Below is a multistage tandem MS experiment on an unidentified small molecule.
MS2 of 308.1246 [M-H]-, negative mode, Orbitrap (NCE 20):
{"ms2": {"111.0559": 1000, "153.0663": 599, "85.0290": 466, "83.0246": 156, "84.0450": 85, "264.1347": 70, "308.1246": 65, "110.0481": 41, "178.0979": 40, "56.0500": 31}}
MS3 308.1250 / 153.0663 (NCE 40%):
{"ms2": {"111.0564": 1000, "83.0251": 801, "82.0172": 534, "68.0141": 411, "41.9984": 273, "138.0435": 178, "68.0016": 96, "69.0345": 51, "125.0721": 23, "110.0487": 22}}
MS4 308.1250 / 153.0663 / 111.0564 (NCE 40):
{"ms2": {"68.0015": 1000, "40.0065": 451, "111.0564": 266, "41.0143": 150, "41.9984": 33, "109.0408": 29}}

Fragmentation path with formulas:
C14H18N3O5-, minus C7H9NO3 gives C7H9N2O2-, minus C2H2O gives C5H7N2O-
Formula: C14H19N3O5
Smiles: CC(C)c1nc(C2CN(C(=O)C3(C(=O)O)CC3)CCO2)no1
